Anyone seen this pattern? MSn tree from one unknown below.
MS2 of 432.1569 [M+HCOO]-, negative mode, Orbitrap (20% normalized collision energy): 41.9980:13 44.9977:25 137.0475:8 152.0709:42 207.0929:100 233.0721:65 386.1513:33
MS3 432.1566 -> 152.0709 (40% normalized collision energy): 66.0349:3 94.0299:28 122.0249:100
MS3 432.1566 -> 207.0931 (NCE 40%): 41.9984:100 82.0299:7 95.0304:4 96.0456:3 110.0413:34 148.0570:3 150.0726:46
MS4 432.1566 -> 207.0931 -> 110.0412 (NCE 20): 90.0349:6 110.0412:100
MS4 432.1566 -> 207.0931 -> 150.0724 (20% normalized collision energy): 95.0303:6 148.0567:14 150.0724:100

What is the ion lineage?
C21H23FN3O6- -(C13H13FN2O4)-> C8H10NO2-
Question: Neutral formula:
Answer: C20H22FN3O4
Question: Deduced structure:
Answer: COc1cccc(NC(=O)NCC2CC(=O)N(c3ccc(F)cc3)C2)c1OC
